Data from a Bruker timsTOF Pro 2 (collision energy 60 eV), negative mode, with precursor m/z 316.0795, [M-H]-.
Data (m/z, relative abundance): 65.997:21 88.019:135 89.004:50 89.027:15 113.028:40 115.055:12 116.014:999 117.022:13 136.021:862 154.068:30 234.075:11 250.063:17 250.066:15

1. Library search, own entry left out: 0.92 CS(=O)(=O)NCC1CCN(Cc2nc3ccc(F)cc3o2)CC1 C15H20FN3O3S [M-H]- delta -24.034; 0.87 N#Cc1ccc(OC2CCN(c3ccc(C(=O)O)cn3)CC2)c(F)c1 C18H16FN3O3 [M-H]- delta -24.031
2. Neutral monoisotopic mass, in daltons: 317.0863
3. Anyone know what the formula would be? C17H13F2NO3
4. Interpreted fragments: 136.021 C7H3FNO-, 116.014 C7H2NO-, 88.019 C6H2N-
5. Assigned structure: CC1(C(=O)Nc2ccc(F)cc2F)Cc2ccccc2C(=O)O1
6. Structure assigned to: N-(2,4-difluorophenyl)-3-methyl-1-oxo-3,4-dihydro-1H-2-benzopyran-3-carboxamide
